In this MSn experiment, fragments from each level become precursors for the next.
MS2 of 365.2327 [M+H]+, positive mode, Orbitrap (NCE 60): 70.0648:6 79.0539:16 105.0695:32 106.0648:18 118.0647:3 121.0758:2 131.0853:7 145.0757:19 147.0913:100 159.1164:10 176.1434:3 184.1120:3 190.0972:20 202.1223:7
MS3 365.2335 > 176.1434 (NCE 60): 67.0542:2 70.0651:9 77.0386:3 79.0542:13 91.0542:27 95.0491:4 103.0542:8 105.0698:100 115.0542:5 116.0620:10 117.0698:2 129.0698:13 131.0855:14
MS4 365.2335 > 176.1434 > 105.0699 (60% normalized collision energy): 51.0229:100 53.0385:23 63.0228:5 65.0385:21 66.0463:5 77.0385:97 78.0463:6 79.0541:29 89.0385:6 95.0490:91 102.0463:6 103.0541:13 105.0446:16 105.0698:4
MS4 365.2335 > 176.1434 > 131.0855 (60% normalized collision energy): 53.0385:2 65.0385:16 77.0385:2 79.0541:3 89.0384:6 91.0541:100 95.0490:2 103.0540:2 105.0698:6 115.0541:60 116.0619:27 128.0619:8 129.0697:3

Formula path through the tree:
C22H29N4O+ -(C10H11N3O)-> C12H18N+ -(C4H9N)-> C8H9+
C22H29N4O+ -(C10H11N3O)-> C12H18N+ -(C2H7N)-> C10H11+
Question: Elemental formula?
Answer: C22H28N4O
Question: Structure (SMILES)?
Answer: c1cc(C)ccc1CC1CCCN1C(=O)NC1CCCc2nc(C)ncc21
